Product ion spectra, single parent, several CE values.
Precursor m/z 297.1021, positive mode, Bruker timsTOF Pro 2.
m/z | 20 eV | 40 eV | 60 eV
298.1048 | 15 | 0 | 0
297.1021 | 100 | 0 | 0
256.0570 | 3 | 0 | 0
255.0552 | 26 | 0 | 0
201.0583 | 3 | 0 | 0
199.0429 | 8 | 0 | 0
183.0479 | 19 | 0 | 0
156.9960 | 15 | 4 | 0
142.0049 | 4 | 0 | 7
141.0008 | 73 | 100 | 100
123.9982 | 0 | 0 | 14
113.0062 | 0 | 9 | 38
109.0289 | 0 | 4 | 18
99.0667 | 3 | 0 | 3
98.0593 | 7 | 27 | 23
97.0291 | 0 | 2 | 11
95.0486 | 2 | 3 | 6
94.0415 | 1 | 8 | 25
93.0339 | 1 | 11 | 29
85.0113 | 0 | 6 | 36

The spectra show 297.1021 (C12H17N4O3S+) as the strongest signal at low energy, with 141.0008 (C6H5O2S+) taking its place at high energy.
- Adduct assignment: [M+H]+
- So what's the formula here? C12H16N4O3S
- Annotation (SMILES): Cc1nn[nH]c1NS(=O)(=O)c1ccc(OC(C)C)cc1
